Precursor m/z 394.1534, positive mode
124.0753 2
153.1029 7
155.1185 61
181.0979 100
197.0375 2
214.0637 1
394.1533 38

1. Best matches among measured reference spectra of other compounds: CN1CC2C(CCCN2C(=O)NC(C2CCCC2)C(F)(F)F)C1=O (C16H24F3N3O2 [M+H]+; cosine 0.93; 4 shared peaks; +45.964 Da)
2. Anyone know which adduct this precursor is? [M+H]+
3. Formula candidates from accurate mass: C19H24ClN3O4 (+1.5 ppm), C14H24ClF4N3O3 (+4.8 ppm), C14H24FN5O5S (-5.3 ppm), C15H19F4N5O3 (+9.5 ppm); 122 CHNOPSFCl formulas within 10 ppm
4. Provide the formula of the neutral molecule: C19H24ClN3O4
5. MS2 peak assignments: 181.0979 C9H13N2O2+; 155.1185 C8H15N2O+; 153.1029 C8H13N2O+
6. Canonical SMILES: CN1CC2C(CCCN2C(=O)NCCc2cc(Cl)c3c(c2)OCCO3)C1=O
7. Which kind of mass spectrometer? Bruker timsTOF Pro 2
8. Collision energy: 20 eV
9. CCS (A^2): 188.3
